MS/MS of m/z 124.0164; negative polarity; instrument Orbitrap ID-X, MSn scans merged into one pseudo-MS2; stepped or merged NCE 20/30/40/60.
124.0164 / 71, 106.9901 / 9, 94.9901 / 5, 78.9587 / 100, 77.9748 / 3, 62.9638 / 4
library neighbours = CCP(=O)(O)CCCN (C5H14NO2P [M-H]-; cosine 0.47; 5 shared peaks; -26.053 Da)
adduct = [M-H]-
formula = C2H8NO3P
fragments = 106.9901 C2H4O3P-, 94.9901 CH4O3P-, 78.9587 O3P-
rdbe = 0
groups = primary amine
smiles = O=P(O)(O)CCN
name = (2-Aminoethyl)phosphonic acid
